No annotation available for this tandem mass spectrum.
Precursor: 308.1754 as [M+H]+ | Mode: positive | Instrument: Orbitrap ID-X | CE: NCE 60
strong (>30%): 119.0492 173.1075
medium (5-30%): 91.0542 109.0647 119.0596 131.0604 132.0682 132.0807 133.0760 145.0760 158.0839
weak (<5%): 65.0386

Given [M+H]+, one obtains M = 308.1754 - 1.0073 = 307.1681 Da.
Mass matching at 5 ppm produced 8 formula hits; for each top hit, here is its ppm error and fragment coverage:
C9H19F2N9O +0.2 ppm, 41%
C11H25N5O3S +1.0 ppm, 12%
C19H21N3O -1.1 ppm, 93%
C12H18FN9 +3.9 ppm, 46%
C16H22FN3O2 -4.8 ppm, 93%
Coverage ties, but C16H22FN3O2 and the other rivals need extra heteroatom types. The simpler C19H21N3O is right (-1.1 ppm; RDBE 11).
Interpreting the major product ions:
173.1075 C11H13N2+, loss of C8H9NO
145.0760 C9H9N2+, loss of C10H13NO
132.0682 C8H8N2+, loss of C11H14NO
119.0492 C8H7O+, loss of C11H15N3
91.0542 C7H7+, loss of C12H15N3O
Annotated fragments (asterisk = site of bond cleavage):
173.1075 *Cc1nc2ccccc2n1CCC
119.0492 *C(=O)c1cccc(C)c1
91.0542 *c1cccc(C)c1
Record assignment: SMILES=CCCn1c(CNC(=O)c2cccc(C)c2)nc2ccccc21; formula=C19H21N3O
